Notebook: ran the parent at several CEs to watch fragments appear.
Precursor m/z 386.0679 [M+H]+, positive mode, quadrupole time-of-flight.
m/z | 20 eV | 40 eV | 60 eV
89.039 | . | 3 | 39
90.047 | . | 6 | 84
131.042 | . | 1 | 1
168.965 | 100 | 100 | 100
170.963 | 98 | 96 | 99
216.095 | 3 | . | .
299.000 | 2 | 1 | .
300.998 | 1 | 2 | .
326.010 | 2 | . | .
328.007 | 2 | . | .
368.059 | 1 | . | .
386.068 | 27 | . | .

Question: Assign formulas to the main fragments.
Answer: 168.965 C7H6Br+, 89.039 C7H5+
Question: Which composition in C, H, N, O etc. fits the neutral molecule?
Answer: C16H18BrF2N3O
Question: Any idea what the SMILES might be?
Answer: CCCN(Cc1ccccc1Br)C(=O)Cn1ccc(C(F)F)n1
Question: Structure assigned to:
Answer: N-[(2-bromophenyl)methyl]-2-[3-(difluoromethyl)-1H-pyrazol-1-yl]-N-propylacetamide
